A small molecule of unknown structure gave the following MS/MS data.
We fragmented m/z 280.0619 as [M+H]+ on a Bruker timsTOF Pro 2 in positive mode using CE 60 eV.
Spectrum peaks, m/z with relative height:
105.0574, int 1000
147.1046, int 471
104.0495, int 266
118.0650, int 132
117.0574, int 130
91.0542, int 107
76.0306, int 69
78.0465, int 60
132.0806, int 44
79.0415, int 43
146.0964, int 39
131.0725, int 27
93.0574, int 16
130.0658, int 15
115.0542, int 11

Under [M+H]+, neutral M equals 280.0619 - 1.0073 = 279.0546 Da.
Mass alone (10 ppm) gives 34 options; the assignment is C11H12F3NO2S, error +1.9 ppm, RDBE 5.
Peak-by-peak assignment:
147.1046 C10H13N+, loss of CF3O2S
146.0964 C10H12N+, loss of CHF3O2S
132.0806 C9H10N+, loss of C2H3F3O2S
118.0650 C8H8N+, loss of C3H5F3O2S
117.0574 C8H7N+, loss of C3H6F3O2S
105.0574 C7H7N+, loss of C4H6F3O2S
104.0495 C7H6N+, loss of C4H7F3O2S
78.0465 C6H6+, loss of C5H7F3NO2S
76.0306 C6H4+, loss of C5H9F3NO2S
Substructures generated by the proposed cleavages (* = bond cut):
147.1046 *c1ccc(N2CCCC2)cc1
146.0964 *c1ccc(N2CCCC2)cc1
78.0465 *c1ccc(*)cc1
76.0306 *c1ccc(*)cc1
Compound: c1cc(S(=O)(=O)C(F)(F)F)ccc1N1CCCC1; Formula: C11H12F3NO2S
